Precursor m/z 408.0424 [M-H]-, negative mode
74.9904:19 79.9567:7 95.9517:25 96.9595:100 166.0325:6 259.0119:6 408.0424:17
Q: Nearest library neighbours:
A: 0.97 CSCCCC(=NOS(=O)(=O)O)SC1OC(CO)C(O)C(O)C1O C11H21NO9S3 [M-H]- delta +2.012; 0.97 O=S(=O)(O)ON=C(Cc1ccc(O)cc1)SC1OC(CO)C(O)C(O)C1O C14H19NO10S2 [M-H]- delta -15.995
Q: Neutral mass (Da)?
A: 409.0501
Q: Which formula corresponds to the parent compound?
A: C14H19NO9S2
Q: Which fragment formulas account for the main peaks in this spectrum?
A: 96.9595 HO4S-; 95.9517 O4S-; 74.9904 C2H3OS-
Q: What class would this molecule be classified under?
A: Organic oxygen compounds > Organooxygen compounds
Q: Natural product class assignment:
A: Amino acids and Peptides / Amino acid glycosides
Q: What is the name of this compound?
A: Glucotropaeolin
Q: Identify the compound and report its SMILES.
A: O=S(=O)(O)ON=C(Cc1ccccc1)SC1OC(CO)C(O)C(O)C1O
Q: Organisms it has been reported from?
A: Lepidium sativum, Lepidium meyenii, Vasconcellea chilensis and others
Q: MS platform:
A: Orbitrap ID-X
Q: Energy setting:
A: NCE 30%
